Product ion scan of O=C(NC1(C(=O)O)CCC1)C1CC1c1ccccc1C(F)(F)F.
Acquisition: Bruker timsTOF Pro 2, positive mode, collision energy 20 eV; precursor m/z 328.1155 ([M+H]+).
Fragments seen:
strong (30-100%) at m/z 213.053	282.111.
medium (5-30%) at m/z 193.047.
weak (0-5%) at m/z 70.066	310.106	328.116.
